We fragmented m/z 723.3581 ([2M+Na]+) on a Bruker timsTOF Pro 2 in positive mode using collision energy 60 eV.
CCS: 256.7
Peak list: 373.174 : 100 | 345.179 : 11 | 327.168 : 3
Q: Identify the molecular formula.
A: C18H26N2O5
Q: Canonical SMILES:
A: C(=O)(CN1CCCCC(O)C1=O)N(C)Cc1cc(OC)cc(OC)c1
